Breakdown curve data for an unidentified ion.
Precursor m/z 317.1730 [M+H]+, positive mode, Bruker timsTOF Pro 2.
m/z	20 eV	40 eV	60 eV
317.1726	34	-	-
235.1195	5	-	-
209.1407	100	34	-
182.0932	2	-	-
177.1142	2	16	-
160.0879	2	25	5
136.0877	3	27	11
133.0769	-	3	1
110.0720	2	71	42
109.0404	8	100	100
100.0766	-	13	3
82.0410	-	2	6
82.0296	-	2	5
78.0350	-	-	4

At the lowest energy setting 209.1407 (C10H17N4O+) is the base peak; at the highest, 109.0404 (C5H5N2O+) is.
- Molecular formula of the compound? C15H20N6O2
- Deduced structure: COC1CC(c2nc(C3CC3)n[nH]2)N(C(=O)c2cn[nH]c2C)C1
